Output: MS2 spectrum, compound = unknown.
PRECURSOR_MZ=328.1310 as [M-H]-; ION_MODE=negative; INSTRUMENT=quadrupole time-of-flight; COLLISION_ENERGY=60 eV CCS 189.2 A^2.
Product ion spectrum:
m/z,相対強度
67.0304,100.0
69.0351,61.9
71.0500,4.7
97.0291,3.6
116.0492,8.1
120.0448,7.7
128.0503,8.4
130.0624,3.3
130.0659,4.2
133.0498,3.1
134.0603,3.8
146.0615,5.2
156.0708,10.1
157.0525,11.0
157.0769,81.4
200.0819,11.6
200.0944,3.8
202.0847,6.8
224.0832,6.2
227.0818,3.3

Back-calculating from [M-H]-, 328.1310 + 1.0073 yields a neutral mass of 329.1383 Da.
46 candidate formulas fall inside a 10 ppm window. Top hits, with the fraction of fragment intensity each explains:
C10H19N9O2S +0.1 ppm, 97%
C17H19N3O4 +2.2 ppm, 100%
C11H20N7O3P +5.3 ppm, 100%
C15H16FN7O -5.3 ppm, 99%
C10H16FN9O3 +6.9 ppm, 100%
Result: C17H19N3O4 (+2.2 ppm, RDBE 10). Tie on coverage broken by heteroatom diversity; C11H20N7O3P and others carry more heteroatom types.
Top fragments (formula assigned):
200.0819 C11H10N3O-, loss of C6H8O3
157.0769 C10H9N2-, loss of C7H9NO4
157.0525 C7H9O4-, loss of C10H9N3
69.0351 C4H5O-, loss of C13H13N3O3
67.0304 C3H3N2-, loss of C14H15NO4
In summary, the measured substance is n1cccn1Cc1ccc(C(=O)N2CCC(O)(C(=O)O)CC2)cc1, of composition C17H19N3O4.
